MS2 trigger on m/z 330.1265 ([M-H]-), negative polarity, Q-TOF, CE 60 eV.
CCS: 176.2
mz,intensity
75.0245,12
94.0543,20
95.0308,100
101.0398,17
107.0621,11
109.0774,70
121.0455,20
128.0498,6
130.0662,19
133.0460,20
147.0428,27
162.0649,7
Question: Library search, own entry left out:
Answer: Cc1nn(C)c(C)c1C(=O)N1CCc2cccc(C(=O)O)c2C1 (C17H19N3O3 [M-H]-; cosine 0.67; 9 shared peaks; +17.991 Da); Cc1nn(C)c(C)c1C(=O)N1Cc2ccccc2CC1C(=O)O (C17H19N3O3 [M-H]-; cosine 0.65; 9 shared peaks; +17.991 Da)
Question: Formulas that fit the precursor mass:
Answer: C17H18FN3O3 (+1.7 ppm), C13H27Cl2NO4 (+6.2 ppm), C11H23ClFN3O5 (+8.3 ppm); 54 CHNOPSFCl formulas within 10 ppm
Question: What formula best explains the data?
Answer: C17H18FN3O3
Question: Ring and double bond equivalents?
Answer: 10
Question: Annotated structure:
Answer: Fc1ccc(C(=O)O)c2c1CCN(C(=O)c1c(C)nn(C)c1C)C2
